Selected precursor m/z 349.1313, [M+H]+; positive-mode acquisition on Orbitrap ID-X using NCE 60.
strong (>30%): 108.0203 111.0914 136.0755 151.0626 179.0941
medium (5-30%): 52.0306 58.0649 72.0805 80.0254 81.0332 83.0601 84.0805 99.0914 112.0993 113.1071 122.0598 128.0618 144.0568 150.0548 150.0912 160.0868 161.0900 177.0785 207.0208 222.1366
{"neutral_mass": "348.1241", "formula": "C18H21ClN2O3", "rdbe": "9", "smiles": "CCN1CCN(C(=O)c2ccc(COc3cccc(Cl)c3)o2)CC1"}
